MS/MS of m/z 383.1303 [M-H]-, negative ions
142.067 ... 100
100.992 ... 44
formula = C20H21ClN4O2
fragments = 142.067 C10H8N-; 100.992 C3H2ClN2-
smiles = O=C(Cc1ccc2cccnc2c1)NC1CC(Cn2cc(Cl)cn2)CC1O
instrument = Bruker timsTOF Pro 2
collision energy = 40 eV
ccs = 201.3
